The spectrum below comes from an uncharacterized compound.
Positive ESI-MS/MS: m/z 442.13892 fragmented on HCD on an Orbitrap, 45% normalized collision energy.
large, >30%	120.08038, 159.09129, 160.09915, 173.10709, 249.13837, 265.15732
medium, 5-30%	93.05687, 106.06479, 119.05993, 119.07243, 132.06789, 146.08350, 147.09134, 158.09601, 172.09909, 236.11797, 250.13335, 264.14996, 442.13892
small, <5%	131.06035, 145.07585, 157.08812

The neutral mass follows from [M+H]+ as 442.13892 - 1.0073 = 441.1316 Da.
formula_candidates=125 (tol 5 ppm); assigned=C23H21F2N3O2S; error=-1.4 ppm; rdbe=14
Major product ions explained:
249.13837 C17H17N2+, loss of C6H5F2NO2S
236.11797 C15H14N3+, loss of C8H8F2O2S
173.10709 C11H13N2+, loss of C12H9F2NO2S
172.09909 C11H12N2+, loss of C12H10F2NO2S
160.09915 C10H12N2+, loss of C13H10F2NO2S
159.09129 C10H11N2+, loss of C13H11F2NO2S
158.09601 C11H12N+, loss of C12H10F2N2O2S
146.08350 C9H10N2+, loss of C14H12F2NO2S
120.08038 C8H10N+, loss of C15H12F2N2O2S
Substructure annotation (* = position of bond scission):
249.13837 *c1ccccc1CCc1nc2ccccc2n1CC
236.11797 *Nc1ccccc1CCc1nc2ccccc2n1*
173.10709 *CCc1nc2ccccc2n1CC
172.09909 *CCc1nc2ccccc2n1CC
Verdict: N-{2-[2-(1-ETHYL-1H-1,3-BENZODIAZOL-2-YL)ETHYL]PHENYL}-2,5-DIFLUOROBENZENE-1-SULFONAMIDE, formula C23H21F2N3O2S, SMILES CCn1c(CCc2ccccc2NS(=O)(=O)c2cc(F)ccc2F)nc2ccccc21.
